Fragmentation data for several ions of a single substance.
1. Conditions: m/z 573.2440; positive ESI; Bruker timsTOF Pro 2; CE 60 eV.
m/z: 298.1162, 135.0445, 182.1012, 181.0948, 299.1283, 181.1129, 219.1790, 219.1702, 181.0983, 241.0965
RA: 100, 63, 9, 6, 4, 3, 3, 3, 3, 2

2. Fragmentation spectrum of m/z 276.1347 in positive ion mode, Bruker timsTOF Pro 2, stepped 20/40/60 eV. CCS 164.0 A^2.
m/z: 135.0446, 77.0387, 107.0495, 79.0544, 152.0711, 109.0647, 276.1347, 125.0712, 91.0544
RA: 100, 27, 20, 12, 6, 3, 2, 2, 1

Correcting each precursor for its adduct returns 275.1274 from 573.2440 as [2M+Na]+, 275.1274 from 276.1347 as [M+H]+.
Formula: C14H17N3O3. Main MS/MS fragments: from the [2M+Na]+ precursor, 298.1162 C14H17N3NaO3+, 135.0445 C8H7O2+. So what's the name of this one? 3-hydroxy-4-methyl-N-[2-(5-methyl-1,2,4-oxadiazol-3-yl)propan-2-yl]benzamide. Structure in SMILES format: Cc1nc(C(C)(C)NC(=O)c2ccc(C)c(O)c2)no1.
